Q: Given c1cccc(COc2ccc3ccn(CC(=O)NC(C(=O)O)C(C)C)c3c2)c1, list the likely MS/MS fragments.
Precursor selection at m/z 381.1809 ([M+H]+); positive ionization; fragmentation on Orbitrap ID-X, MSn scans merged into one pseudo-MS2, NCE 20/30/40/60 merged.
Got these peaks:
51.0229 2
63.0228 2
65.0385 21
91.0541 71
103.0541 4
117.0572 2
130.0651 5
146.0599 6
158.0600 11
220.0758 2
221.0835 2
234.0914 4
236.1068 100
290.1256 3
335.1751 16
381.1804 8
